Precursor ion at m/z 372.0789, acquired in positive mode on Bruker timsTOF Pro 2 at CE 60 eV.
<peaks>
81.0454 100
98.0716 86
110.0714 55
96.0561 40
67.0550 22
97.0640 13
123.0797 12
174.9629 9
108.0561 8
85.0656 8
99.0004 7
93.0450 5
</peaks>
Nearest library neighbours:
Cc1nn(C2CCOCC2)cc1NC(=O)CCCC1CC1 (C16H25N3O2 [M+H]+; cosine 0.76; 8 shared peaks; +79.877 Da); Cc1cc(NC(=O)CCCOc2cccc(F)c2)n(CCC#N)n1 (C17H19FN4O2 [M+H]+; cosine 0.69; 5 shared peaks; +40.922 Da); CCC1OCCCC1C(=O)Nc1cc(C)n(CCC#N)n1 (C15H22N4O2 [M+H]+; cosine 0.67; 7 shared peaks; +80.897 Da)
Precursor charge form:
[M+H]+
Assigned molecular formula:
C15H18ClN3O4S
Major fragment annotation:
110.0714 C5H8N3+, 98.0716 C4H8N3+, 81.0454 C4H5N2+
Propose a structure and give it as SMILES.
Cc1c(NS(=O)(=O)c2cccc(Cl)c2O)cnn1C1CCOCC1
